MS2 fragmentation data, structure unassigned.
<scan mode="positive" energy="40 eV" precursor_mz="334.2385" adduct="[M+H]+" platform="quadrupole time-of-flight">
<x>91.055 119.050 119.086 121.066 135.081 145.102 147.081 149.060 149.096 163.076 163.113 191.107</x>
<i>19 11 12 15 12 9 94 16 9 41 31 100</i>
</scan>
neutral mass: 333.2304
precursor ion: C20H32NO3+
diagnostic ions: 91.055 = benzyl/tropylium
formula: C20H31NO3
rdbe: 6
smiles: CCOc1cc2c(cc1CN1CCC(CC)(CO)CC1)OC(C)C2
name: {1-[(5-ethoxy-2-methyl-2,3-dihydro-1-benzofuran-6-yl)methyl]-4-ethylpiperidin-4-yl}methanol
